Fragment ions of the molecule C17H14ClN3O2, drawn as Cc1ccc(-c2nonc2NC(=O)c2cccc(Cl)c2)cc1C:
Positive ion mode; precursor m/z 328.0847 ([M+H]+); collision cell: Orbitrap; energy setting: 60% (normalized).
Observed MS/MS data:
high: 105.069; 131.072; 133.064; 138.994; 139.006 | mid: 79.054; 116.049; 129.010
